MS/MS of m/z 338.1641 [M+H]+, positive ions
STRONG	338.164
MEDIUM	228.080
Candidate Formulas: C13H25FN3O4P (+0.5 ppm), C15H23N5O2S (-1.3 ppm), C12H21F2N5O4 (+2.0 ppm), C16H29Cl2NO2 (-2.1 ppm), C17H24ClN3O2 (+3.3 ppm); 16 CHNOPSFCl formulas within 5 ppm
Formula: C15H23N5O2S
Precursor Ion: C15H24N5O2S+
Fragments: 228.080 C9H14N3O2S+
Groups: sulfonamide, piperidine, imidazole, pyrazole
Smiles: Cc1nc(S(=O)(=O)N2CCCC(c3ccn(C)n3)C2)cn1CC
Instrument: Orbitrap ID-X
Collision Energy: NCE 20%
